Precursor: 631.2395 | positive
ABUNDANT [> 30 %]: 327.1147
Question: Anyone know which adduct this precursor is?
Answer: [2M+Na]+
Question: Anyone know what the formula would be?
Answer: C16H20N2O2S
Question: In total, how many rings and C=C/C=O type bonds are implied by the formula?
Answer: 8
Question: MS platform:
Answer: Bruker timsTOF Pro 2
Question: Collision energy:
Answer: 20 eV
Question: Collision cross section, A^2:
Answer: 241.3
